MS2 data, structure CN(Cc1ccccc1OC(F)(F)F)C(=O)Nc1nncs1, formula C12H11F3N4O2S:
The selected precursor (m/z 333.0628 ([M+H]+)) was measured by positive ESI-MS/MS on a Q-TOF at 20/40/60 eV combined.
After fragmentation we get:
strong (>30%): 109.045 175.037 [C8H6F3O+]
medium (5-30%): 83.029 333.063 [C12H12F3N4O2S+] 206.079 [C9H11F3NO+] 276.042
weak (<5%): 127.992 [C3H2N3OS+]
